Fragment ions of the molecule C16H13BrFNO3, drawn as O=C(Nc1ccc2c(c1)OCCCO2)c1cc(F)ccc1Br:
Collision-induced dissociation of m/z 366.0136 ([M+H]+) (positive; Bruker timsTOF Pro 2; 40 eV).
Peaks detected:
200.9356:999 164.0715:130 172.9403:72 366.0136:57 109.0290:50 123.0246:49 348.0022:45 167.0714:38 287.0941:30 136.0397:21
